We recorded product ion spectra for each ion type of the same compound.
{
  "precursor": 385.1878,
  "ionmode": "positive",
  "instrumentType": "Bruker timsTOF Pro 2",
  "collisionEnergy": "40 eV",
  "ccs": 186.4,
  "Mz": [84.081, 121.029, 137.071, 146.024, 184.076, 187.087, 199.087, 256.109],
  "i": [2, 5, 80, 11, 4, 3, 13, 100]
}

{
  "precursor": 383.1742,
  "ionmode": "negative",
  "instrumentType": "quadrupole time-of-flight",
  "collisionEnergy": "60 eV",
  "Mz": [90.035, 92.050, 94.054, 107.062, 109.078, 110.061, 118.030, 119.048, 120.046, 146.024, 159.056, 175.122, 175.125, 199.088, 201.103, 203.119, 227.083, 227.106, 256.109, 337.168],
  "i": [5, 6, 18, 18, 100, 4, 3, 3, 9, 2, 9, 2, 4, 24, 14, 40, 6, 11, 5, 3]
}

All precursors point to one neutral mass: 384.1805 from 385.1878 as [M+H]+; 384.1815 from 383.1742 as [M-H]-.
{"formula": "C20H24N4O4", "fragments": "from the [M+H]+ precursor, 256.109 C14H14N3O2+, 199.087 C12H11N2O+, 146.024 C8H4NO2+, 137.071 C7H9N2O+, 121.029 C7H5O2+", "smiles": "N1(C(=O)c2cccc(NC(=O)c3c(C)nn(C)c3C)c2)CCCCC1C(=O)O"}
